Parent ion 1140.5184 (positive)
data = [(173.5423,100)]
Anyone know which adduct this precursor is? [M+H]+. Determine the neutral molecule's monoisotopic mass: 1139.5120. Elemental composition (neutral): C20H14I6N2O6. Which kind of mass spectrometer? Orbitrap ID-X. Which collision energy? NCE 20.
